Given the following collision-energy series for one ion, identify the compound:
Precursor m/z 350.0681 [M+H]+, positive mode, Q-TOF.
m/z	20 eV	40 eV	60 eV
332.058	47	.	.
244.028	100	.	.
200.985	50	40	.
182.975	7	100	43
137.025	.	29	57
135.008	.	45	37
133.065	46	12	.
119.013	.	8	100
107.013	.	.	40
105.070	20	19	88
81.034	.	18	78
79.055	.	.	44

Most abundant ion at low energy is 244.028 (C9H10NO5S+); at high energy it is 119.013 (C7H3O2+).
Question: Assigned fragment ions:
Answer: 332.058 C16H14NO5S+, 244.028 C9H10NO5S+, 200.985 C7H5O5S+, 182.975 C7H3O4S+, 137.025 C7H5O3+, 135.008 C7H3O3+, 133.065 C9H9O+, 119.013 C7H3O2+
Question: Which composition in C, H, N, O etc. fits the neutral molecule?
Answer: C16H15NO6S
Question: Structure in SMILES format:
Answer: c12ccccc1OCCN(S(=O)(=O)c1ccc(O)c(C(=O)O)c1)C2
